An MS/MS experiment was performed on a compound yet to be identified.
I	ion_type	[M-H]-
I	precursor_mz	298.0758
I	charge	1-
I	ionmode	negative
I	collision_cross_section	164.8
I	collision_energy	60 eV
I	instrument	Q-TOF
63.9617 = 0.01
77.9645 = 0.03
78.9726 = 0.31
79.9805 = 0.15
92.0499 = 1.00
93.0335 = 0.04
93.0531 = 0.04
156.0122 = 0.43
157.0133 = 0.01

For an [M-H]- ion, the uncharged species has mass 298.0758 + 1.0073 = 299.0831 Da.
formula_candidates=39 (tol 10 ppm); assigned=C13H17NO5S; error=+1.1 ppm; rdbe=6
Taking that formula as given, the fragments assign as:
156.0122 C6H6NO2S-, loss of C7H10O3
93.0335 C6H5O-, loss of C7H11NO4S
92.0499 C6H6N-, loss of C7H10O5S
79.9805 H2NO2S-, loss of C13H14O3
78.9726 HNO2S-, loss of C13H15O3
Annotated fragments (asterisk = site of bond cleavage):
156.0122 *NS(=O)(=O)c1ccccc1
79.9805 *NS(*)(=O)=O
78.9726 *NS(*)(=O)=O
Hit: 4-(benzenesulfonamidomethyl)oxane-4-carboxylic acid, C13H17NO5S, O=C(O)C1(CNS(=O)(=O)c2ccccc2)CCOCC1
